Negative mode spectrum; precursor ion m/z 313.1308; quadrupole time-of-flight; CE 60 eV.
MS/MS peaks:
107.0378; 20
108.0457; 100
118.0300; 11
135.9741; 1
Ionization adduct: [M-H]-
What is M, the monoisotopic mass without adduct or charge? 314.1379
Which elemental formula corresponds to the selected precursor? C16H17N4O3-
Major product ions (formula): 118.0300 C7H4NO-; 108.0457 C6H6NO-
Assignment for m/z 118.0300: C7H4NO-
Anyone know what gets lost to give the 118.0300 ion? C9H13N3O2
Give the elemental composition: C16H18N4O3
How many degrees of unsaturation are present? 10
Groups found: amide, lactam, phenol, benzene ring, pyrazole
Structure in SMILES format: N(C(=O)C1CCC(=O)N(c2cnn(C)c2)C1)c1ccccc1O
